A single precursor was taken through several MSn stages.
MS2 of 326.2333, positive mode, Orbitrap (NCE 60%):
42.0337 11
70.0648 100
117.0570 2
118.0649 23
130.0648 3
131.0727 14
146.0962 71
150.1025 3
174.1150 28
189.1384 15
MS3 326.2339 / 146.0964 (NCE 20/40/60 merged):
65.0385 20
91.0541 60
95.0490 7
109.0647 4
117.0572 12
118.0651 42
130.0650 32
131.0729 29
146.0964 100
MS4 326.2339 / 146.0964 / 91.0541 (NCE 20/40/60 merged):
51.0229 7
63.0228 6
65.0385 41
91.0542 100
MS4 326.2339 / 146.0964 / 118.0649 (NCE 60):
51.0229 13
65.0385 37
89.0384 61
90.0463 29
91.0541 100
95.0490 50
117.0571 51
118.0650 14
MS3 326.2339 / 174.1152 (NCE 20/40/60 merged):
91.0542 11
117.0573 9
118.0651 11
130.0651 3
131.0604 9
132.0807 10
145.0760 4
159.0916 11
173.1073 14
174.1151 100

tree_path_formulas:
C19H28N5+, minus C9H16N4 gives C10H12N+, minus C3H5N gives C7H7+
C19H28N5+, minus C9H16N4 gives C10H12N+, minus C2H4 gives C8H8N+
C19H28N5+, minus C8H14N3 gives C11H14N2+
{"adduct": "[M+H]+", "formula": "C19H27N5", "smiles": "Cc1ccccc1N1CCN(CCc2nnc3n2CCCC3)CC1", "name": "Dapiprazole"}
